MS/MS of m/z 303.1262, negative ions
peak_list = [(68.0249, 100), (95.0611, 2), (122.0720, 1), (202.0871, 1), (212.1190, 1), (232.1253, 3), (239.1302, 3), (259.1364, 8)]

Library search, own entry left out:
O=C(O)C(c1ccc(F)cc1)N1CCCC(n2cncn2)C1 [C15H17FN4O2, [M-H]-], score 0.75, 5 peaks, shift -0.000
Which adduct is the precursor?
[M-H]-
Candidate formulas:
C15H17FN4O2 (-0.3 ppm), C10H20F4N4S (-3.3 ppm), C18H16N4O (+3.5 ppm); 18 CHNOPSFCl formulas within 5 ppm
Composition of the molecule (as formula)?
C15H17FN4O2
Annotated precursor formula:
C15H16FN4O2-
Report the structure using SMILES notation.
n1cnn(C2CCCN(C(C(=O)O)c3ccccc3F)C2)c1
MS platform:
Orbitrap ID-X
CE:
NCE 20
